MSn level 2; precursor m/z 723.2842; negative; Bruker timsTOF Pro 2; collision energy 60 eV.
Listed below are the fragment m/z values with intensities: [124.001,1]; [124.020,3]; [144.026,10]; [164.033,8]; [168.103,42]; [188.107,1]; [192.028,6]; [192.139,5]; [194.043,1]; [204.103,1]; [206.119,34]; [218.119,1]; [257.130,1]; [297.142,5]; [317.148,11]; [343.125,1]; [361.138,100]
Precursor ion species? [2M-H]-. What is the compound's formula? C16H21F3N2O4. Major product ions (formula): 361.138 C16H20F3N2O4-, 206.119 C12H16NO2-, 168.103 C9H14NO2-. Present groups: carboxylic acid; amide; lactam; pyrrolidine; trifluoromethyl. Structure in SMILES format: O=C(C1CC(=O)N(CC(F)(F)F)C1)N1C(C(=O)O)CC2CCCCC21. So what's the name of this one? 1-[5-oxo-1-(2,2,2-trifluoroethyl)pyrrolidine-3-carbonyl]-octahydro-1H-indole-2-carboxylic acid.
